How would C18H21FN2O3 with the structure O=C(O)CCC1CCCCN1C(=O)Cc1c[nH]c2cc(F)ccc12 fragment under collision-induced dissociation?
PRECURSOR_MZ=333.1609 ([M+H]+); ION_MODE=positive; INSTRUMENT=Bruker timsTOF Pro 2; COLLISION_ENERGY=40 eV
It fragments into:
| m/z | rel. int. |
|---|---|
| 122.0969 | 3 |
| 123.0813 | 2 |
| 140.1076 | 75 |
| 148.0564 | 100 |
| 158.1182 | 17 |
